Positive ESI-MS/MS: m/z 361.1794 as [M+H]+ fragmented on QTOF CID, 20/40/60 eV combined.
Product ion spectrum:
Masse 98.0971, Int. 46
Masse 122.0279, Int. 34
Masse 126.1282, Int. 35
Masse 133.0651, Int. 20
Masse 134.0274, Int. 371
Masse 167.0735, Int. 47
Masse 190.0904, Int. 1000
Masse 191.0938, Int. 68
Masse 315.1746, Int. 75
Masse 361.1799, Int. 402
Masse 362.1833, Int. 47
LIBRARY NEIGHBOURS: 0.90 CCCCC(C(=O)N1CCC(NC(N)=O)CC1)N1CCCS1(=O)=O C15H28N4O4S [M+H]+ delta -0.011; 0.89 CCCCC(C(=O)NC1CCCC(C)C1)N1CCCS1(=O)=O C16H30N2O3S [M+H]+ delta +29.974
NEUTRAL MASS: 360.1719
CANDIDATE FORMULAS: C16H28N2O5S (+0.6 ppm), C11H23F3N6O4 (-3.2 ppm), C11H26ClFN6O4 (+9.2 ppm); 68 CHNOPSFCl formulas within 10 ppm
FORMULA: C16H28N2O5S
PRECURSOR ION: C16H29N2O5S+
NEUTRAL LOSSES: CH2O2 (formic acid (or H2O + CO)) to 315.1746
RDBE: 4
SMILES: C(=O)(O)C1(C)CN(C(=O)C(CCCC)N2CCCS2(=O)=O)CC1C
